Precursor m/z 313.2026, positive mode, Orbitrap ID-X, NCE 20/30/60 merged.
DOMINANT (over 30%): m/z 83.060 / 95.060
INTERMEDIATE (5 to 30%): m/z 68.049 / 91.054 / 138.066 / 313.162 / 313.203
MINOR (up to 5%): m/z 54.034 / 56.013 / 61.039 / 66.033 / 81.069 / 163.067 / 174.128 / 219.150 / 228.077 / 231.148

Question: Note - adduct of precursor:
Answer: [M+H]+
Question: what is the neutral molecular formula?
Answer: C18H24N4O
Question: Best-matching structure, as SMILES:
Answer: Cc1[nH]ncc1CNC(=O)NC1CCC(c2ccccc2)CC1
